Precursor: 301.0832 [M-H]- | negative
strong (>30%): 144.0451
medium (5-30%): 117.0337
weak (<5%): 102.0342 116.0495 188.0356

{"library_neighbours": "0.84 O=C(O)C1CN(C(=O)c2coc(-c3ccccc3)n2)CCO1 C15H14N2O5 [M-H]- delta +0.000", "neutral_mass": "302.0903", "formula": "C15H14N2O5", "precursor_ion": "C15H13N2O5-", "smiles": "O=C(O)C1COCCN1C(=O)c1coc(-c2ccccc2)n1", "instrument": "Bruker timsTOF Pro 2", "collision_energy": "40 eV", "ccs": "233.8"}
